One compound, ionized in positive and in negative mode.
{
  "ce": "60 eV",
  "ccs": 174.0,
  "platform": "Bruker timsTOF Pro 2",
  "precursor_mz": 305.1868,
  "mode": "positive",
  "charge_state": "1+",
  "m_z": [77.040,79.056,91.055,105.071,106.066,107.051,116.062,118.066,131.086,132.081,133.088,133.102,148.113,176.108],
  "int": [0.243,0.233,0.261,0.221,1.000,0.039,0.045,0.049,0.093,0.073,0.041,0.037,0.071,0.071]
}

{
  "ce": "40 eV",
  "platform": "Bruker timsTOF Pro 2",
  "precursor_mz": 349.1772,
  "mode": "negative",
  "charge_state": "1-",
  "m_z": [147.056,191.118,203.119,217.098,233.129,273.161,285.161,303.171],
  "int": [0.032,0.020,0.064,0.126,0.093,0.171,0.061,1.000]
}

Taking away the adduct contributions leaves 304.1795 from 305.1868 as [M+H]+; 304.1790 from 349.1772 as [M+HCOO]-.
- Suggest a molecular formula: C17H24N2O3
- For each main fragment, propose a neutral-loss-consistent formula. from the [M+H]+ precursor, 132.081 C9H10N+; 106.066 C7H8N+; 91.055 C7H7+; 79.056 C6H7+; 77.040 C6H5+
- Top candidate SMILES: CC(C)C(=O)Nc1cccc(CNC(=O)C2CCOCC2)c1
- Name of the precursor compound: N-{[3-(2-methylpropanamido)phenyl]methyl}oxane-4-carboxamide
